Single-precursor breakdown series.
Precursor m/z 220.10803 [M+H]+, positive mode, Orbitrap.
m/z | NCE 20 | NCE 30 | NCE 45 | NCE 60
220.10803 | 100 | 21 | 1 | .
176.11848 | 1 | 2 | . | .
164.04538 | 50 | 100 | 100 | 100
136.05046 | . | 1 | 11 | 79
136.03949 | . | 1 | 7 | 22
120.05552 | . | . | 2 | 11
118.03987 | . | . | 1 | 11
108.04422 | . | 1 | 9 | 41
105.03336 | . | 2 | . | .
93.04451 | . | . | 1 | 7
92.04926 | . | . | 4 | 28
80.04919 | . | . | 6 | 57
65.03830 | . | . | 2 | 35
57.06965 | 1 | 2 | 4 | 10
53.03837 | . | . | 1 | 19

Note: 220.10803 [C11H14N3O2+] is the top peak at low CE, replaced by 164.04538 [C7H6N3O2+] once the energy is high.
Major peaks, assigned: 164.04538 C7H6N3O2+, 136.05046 C6H6N3O+, 120.05552 C6H6N3+, 118.03987 C6H4N3+
Give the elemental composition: C11H13N3O2
In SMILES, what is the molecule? CC(C)Cn1ncc2cc(C(=O)O)cnc21
Name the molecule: 1-(2-methylpropyl)-1H-pyrazolo[3,4-b]pyridine-5-carboxylic acid
